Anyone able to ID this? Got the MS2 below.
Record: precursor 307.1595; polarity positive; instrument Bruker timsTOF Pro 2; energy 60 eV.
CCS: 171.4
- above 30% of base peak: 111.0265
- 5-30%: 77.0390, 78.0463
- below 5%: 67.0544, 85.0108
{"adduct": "[M+H]+", "formula": "C15H22N4OS", "smiles": "CN(C)c1noc(C2CCN(Cc3ccc(C)s3)CC2)n1"}
